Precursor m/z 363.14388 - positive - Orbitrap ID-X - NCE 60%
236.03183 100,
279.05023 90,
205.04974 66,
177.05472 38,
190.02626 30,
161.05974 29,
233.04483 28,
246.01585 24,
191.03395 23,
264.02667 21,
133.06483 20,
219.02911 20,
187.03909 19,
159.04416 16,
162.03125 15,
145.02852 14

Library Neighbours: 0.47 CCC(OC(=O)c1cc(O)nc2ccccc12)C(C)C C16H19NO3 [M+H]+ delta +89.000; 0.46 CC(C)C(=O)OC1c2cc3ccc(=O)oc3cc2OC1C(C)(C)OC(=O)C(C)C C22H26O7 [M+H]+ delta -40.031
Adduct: [M+H]+
Neutral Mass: 362.1366
Candidate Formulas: C19H22O7 (+0.1 ppm), C15H19ClN8O (-1.2 ppm), C20H26O2S2 (-2.3 ppm), C10H21F3N6O3S (+5.0 ppm); 50 CHNOPSFCl formulas within 5 ppm
Formula: C19H22O7
Smiles: CCCCCCOC(=O)c1cc(=O)c(O)c2c(O)c(O)c(OC)cc2c1
Name: CU-CPT22
